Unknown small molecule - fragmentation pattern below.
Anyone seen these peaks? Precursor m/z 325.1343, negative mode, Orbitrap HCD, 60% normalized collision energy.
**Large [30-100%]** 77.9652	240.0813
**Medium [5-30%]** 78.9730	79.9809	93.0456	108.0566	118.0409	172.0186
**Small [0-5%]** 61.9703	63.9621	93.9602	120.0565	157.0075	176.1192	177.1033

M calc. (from [M-H]-): 325.1343 + 1.0073 = 326.1416 Da
Candidate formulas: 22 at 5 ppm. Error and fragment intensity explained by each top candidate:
C12H16F2N8O +0.2 ppm, 61%
C14H22N4O3S +1.0 ppm, 100%
C9H23ClN8OS +3.6 ppm, 59%
C15H15FN8 +3.7 ppm, 61%
Assigning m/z 77.9652 as NO2S- works for C14H22N4O3S; the same peak has no subformula in C15H15FN8.
Given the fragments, C14H22N4O3S is the most plausible formula (+1.0 ppm; RDBE 6).
Working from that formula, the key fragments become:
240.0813 C10H14N3O2S-, loss of C4H7NO
172.0186 C5H6N3O2S-, loss of C9H15NO
157.0075 C5H5N2O2S-, loss of C9H16N2O
93.0456 C5H5N2-, loss of C9H16N2O3S
79.9809 H2NO2S-, loss of C14H19N3O
78.9730 HNO2S-, loss of C14H20N3O
77.9652 NO2S-, loss of C14H21N3O
Fragments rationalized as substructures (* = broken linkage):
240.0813 *NS(=O)(=O)c1cnccc1N1CCCCC1
157.0075 *NS(=O)(=O)c1cnccc1*
79.9809 *NS(*)(=O)=O
78.9730 *NS(*)(=O)=O
Note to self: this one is CC(C)NC(=O)NS(=O)(=O)c1cnccc1N1CCCCC1, C14H22N4O3S.
